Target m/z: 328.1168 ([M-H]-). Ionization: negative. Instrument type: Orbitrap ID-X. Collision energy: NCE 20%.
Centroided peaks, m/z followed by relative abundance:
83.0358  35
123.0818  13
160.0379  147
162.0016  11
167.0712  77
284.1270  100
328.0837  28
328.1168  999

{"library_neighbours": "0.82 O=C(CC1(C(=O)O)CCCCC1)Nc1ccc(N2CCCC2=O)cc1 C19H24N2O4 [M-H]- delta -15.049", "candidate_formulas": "C12H24ClNO7 (-0.2 ppm), C16H18F3NO3 (+0.6 ppm), C19H20FNOS (-2.7 ppm), C13H28ClNO2S2 (-2.8 ppm), C12H20N5O4P (-3.7 ppm); 27 CHNOPSFCl formulas within 5 ppm", "formula": "C16H18F3NO3", "precursor_ion": "C16H17F3NO3-", "fragments": "284.1270 C15H17F3NO-; 167.0712 C9H11O3-; 160.0379 C7H5F3N-", "rdbe": "7", "smiles": "c1cc(NC(=O)CC2(CC(=O)O)CCCC2)ccc1C(F)(F)F"}
